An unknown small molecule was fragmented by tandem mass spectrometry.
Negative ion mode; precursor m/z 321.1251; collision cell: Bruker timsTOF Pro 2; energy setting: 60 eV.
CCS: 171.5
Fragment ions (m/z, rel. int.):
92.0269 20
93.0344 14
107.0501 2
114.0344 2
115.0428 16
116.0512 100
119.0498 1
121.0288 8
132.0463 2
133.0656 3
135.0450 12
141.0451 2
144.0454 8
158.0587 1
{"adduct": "[M-H]-", "precursor_ion": "C19H17N2O3-", "fragments": "135.0450 C8H7O2-; 116.0512 C8H6N-; 115.0428 C8H5N-; 93.0344 C6H5O-; 92.0269 C6H4O-", "formula": "C19H18N2O3", "smiles": "O=C(c1cccc2cc[nH]c12)N1CCOC(c2cccc(O)c2)C1"}
